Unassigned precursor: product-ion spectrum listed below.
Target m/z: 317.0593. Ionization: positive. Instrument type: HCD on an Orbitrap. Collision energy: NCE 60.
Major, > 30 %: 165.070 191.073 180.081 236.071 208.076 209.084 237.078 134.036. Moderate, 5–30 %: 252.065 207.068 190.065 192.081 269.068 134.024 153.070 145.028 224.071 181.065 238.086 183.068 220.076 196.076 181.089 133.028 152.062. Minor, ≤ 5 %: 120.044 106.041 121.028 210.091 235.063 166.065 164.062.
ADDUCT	[M+H]+
PRECURSOR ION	C15H13N2O4S+
FRAGMENTS	237.078 C15H11NO2+, 236.071 C15H10NO2+, 209.084 C14H11NO+, 208.076 C14H10NO+, 207.068 C14H9NO+, 192.081 C14H10N+, 191.073 C14H9N+, 190.065 C14H8N+
FORMULA	C15H12N2O4S
GROUPS	aniline nitrogen; sulfonamide; benzene ring
NAME	4-[(2-oxochromen-4-yl)amino]benzenesulfonamide
SMILES	NS(=O)(=O)c1ccc(Nc2cc(=O)oc3ccccc23)cc1
